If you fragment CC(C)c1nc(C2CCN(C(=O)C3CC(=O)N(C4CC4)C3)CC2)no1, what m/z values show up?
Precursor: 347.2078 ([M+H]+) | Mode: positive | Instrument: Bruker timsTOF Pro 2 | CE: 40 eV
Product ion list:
INTENSE:
70.0653 109.0283 109.0764 126.1033 178.0867 180.1136 196.1448 222.1242 250.1550 278.1503
MODERATE:
82.0657 95.0492 124.0759 124.0879 152.0715 152.0827 179.1171 206.1190 290.1500 318.1821
CCS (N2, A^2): 188.8
